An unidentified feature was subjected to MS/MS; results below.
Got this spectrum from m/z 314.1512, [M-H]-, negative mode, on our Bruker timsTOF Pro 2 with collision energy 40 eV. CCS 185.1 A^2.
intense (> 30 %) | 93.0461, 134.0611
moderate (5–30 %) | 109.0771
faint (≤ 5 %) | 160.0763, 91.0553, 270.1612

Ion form [M-H]-; neutral M computed as 314.1512 + 1.0073 = 315.1585.
Mass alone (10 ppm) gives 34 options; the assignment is C17H21N3O3, error +0.6 ppm, RDBE 9.
Fragments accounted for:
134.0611 C8H8NO-, loss of C9H12N2O2
109.0771 C6H9N2-, loss of C11H11NO3
93.0461 C5H5N2-, loss of C12H15NO3
Parts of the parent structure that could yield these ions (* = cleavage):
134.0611 *NC(=O)c1cc(*)cc(C)c1
109.0771 *c1cnn(C(C)C)c1
Here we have 3-methyl-5-({1-[1-(propan-2-yl)-1H-pyrazol-4-yl]ethyl}carbamoyl)benzoic acid, C17H21N3O3, whose SMILES is Cc1cc(C(=O)O)cc(C(=O)NC(C)c2cnn(C(C)C)c2)c1.
